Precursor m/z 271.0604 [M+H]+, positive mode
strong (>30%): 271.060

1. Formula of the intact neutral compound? C15H10O5
2. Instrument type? Orbitrap ID-X
3. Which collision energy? 20% (normalized)
